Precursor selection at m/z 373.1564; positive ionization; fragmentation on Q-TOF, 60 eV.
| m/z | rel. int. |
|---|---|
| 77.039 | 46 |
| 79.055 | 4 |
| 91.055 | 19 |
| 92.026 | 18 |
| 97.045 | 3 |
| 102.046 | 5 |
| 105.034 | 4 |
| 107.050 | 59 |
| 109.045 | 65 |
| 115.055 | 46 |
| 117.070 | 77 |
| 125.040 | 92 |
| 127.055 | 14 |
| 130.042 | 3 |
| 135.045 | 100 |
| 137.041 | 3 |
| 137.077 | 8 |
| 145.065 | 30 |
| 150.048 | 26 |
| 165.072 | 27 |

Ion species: [M+H]+
So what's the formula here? C20H21FN2O4
Fragment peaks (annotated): 145.065 C10H9O+; 135.045 C8H7O2+; 125.040 C7H6FO+; 117.070 C9H9+; 115.055 C9H7+; 109.045 C7H6F+; 107.050 C7H7O+; 77.039 C6H5+
What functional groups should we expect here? amide, methoxy, benzene ring, aryl fluoride
Best-matching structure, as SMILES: COc1cccc(C(=O)NCC(=O)NC2CCCOc3c(F)cccc32)c1
